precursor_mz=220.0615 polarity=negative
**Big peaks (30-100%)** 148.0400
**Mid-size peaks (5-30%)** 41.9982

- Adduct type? [M-H]-
- Write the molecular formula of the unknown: C11H11NO4
- Formula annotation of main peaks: 148.0400 C8H6NO2-; 41.9982 CNO-
- Structure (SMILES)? Cc1ccc2oc(=O)n(CCC(=O)O)c2c1
- Instrument: Orbitrap ID-X
- Which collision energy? NCE 60%
